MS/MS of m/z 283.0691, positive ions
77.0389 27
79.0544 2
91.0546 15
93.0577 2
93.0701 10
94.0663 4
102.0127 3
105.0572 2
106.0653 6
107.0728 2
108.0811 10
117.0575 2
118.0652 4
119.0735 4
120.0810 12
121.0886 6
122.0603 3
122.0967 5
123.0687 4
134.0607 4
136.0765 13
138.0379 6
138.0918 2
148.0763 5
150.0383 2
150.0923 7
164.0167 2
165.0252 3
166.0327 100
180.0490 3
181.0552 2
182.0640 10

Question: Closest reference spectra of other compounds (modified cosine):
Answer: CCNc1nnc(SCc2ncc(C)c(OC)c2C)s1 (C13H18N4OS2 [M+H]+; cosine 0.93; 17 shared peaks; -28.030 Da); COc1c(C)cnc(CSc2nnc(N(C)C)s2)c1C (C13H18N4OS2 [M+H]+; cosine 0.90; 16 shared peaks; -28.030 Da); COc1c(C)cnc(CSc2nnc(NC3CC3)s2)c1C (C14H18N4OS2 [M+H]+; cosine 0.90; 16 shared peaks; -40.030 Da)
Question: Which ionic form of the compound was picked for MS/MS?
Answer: [M+H]+
Question: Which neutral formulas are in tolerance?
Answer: C11H14N4OS2 (+3.3 ppm), C11H14F3O3P (-5.1 ppm), C7H12ClFN6O3 (-8.9 ppm); 46 CHNOPSFCl formulas within 10 ppm
Question: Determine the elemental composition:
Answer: C11H14N4OS2
Question: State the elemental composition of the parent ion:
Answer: C11H15N4OS2+
Question: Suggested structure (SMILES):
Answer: COc1c(C)cnc(CSc2nnc(N)s2)c1C
Question: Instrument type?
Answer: Bruker timsTOF Pro 2
Question: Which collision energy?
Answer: 60 eV
Question: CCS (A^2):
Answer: 161.4
